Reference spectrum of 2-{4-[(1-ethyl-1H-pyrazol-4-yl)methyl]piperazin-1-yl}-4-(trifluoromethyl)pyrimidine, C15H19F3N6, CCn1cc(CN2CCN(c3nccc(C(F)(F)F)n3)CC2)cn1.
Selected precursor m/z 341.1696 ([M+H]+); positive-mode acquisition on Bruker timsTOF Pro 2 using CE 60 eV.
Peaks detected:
81.045 100 C4H5N2+
109.077 46 C6H9N2+
125.016 17
127.013 7
Collision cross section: 183.5
